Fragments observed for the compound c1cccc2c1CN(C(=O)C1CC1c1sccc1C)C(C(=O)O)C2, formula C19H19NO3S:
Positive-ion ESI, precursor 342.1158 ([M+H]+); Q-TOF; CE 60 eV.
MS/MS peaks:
91.0549	44
93.0701	21
97.0110	100
103.0546	87
104.0624	36
107.0483	11
109.0111	8
117.0579	10
122.0187	40
130.0653	45
131.0491	56
132.0565	32
132.0810	27
135.0268	11
137.0427	48
150.0139	79
CCS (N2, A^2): 177.2
